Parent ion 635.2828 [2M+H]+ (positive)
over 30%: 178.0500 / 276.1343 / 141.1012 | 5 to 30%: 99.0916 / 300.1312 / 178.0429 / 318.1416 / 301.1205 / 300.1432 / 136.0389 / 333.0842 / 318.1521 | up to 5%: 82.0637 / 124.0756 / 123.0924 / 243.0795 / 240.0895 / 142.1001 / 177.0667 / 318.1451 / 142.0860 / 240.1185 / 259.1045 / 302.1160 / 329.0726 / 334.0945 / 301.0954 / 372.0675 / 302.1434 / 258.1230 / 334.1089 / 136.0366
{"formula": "C16H19N3O4", "fragments": "276.1343 C14H18N3O3+; 178.0500 C9H8NO3+; 141.1012 C7H13N2O+; 136.0389 C7H6NO2+; 99.0916 C5H11N2+", "smiles": "CC(=O)Nc1ccc(O)c(C(=O)N2C3CCC2CC(=O)NC3)c1", "instrument": "Bruker timsTOF Pro 2", "collision_energy": "60 eV", "ccs": "230.2"}
